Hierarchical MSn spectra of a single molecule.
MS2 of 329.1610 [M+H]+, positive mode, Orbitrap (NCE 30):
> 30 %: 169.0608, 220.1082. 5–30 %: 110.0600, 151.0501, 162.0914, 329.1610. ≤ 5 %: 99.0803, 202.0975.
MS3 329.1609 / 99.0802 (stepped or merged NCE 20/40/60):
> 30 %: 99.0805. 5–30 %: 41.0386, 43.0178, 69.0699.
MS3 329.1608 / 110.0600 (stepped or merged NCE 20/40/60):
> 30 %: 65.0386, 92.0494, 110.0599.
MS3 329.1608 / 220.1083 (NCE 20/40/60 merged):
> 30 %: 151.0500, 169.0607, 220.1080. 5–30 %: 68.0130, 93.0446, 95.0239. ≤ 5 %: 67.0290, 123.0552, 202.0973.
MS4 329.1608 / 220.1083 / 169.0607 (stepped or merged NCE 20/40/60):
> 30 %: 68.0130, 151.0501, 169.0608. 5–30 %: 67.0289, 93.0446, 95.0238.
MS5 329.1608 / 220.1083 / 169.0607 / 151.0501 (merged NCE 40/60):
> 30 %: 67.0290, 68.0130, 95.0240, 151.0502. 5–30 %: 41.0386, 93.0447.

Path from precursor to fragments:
C17H21N4O3+, minus C11H13N3O2 gives C6H8NO+
C17H21N4O3+, minus C6H7NO gives C11H14N3O2+
Formula: C17H20N4O3
Smiles: Cc1cccc(OC2CCN(C(=O)c3cc4n(n3)CCCO4)C2)n1
